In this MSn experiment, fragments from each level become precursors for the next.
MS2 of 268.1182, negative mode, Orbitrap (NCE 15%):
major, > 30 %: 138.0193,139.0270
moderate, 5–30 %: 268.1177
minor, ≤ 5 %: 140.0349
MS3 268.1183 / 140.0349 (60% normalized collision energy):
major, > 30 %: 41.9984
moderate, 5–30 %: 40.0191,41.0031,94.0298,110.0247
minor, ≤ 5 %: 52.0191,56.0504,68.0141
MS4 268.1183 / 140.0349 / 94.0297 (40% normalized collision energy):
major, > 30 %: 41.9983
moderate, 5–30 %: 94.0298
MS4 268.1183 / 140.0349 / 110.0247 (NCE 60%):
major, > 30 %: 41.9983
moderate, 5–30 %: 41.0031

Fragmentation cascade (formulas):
C13H18NO5-, minus C7H12O2 gives C6H6NO3-, minus CH2O2 gives C5H4NO-
C13H18NO5-, minus C7H12O2 gives C6H6NO3-, minus CH2O gives C5H4NO2-
Question: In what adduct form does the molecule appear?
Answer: [M-H]-
Question: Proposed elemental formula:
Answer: C13H19NO5
Question: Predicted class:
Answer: Hydropyridines
Question: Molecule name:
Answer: 2-(1-hydroxy-1-methoxy-3-methylbutyl)-6-methyl-5H-[1,3]dioxolo[4,5-c]pyridin-4-one
Question: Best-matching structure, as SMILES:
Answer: COC(O)(CC(C)C)C1Oc2cc(C)[nH]c(=O)c2O1
